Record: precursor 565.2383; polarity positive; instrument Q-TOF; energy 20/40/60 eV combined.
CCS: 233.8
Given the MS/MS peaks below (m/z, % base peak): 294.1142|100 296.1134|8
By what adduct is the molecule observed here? [2M+Na]+. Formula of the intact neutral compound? C13H21NO3S. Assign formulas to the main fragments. 294.1142 C13H21NNaO3S+.
